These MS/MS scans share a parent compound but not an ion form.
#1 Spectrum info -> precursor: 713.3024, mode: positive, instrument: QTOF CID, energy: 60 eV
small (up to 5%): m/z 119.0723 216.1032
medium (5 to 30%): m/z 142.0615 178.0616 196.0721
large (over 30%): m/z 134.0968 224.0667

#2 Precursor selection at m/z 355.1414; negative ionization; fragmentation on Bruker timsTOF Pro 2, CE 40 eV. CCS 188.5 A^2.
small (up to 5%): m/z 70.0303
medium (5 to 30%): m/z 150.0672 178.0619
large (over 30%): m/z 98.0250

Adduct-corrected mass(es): 356.1476 from 713.3024 as [2M+H]+; 356.1487 from 355.1414 as [M-H]-.
What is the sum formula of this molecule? C18H20N4O4. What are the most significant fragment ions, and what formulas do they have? from the [M-H]- precursor, 178.0619 C8H8N3O2-; 150.0672 C7H8N3O-; 98.0250 C4H4NO2-. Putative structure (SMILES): CCc1ccc(N2CC(C(=O)Nc3ccn(CC(=O)O)n3)CC2=O)cc1.
